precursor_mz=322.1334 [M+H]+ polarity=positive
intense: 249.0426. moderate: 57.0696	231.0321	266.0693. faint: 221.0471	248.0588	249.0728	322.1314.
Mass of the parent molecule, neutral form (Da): 321.1259
Predicted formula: C14H19N5O2S
Peaks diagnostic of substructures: 57.0696 = butyl cation
Structure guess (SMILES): CN(CC1CN(c2ccc3nccn3n2)C1)S(=O)(=O)C1CC1
Which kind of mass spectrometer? Orbitrap ID-X
Collision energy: 45% (normalized)
